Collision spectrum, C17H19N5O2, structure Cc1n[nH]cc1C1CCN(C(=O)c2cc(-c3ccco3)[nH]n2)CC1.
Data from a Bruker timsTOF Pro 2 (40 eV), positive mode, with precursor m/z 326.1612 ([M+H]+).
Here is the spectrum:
77.0390 2
84.0811 3
105.0339 6
105.0452 2
106.0289 4
133.0403 4
161.0353 100
166.1345 7
